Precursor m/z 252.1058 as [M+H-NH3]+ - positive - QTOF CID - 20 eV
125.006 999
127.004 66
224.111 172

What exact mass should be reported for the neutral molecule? 268.1245. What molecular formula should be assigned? C13H20N2O2S. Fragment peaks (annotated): 224.111 C12H18NOS+, 125.006 C6H5OS+. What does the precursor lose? CO (carbon monoxide) to 224.111. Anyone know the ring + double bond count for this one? 5. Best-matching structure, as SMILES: CCC(NC(=O)c1cscc1C)(C(N)=O)C(C)C.
